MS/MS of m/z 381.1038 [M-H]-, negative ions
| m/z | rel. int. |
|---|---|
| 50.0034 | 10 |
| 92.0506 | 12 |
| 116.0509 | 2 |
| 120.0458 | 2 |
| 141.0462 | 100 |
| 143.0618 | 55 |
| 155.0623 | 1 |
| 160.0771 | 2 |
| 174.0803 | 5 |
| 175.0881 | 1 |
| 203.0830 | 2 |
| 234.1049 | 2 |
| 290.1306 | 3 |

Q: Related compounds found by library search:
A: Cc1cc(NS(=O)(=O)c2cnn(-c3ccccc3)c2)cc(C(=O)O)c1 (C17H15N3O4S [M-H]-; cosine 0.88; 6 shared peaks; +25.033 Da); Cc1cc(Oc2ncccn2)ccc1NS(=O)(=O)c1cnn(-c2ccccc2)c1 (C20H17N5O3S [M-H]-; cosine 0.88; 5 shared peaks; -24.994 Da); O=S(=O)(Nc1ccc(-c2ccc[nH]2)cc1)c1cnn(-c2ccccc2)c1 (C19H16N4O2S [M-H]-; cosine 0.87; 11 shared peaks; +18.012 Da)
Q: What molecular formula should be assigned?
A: C19H18N4O3S
Q: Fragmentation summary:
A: 143.0618 C9H7N2-, 141.0462 C9H5N2-, 92.0506 C6H6N-
Q: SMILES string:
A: O=C1CCCc2cc(NS(=O)(=O)c3cnn(-c4ccccc4)c3)ccc2N1
Q: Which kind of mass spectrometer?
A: Orbitrap ID-X
Q: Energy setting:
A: NCE 60%
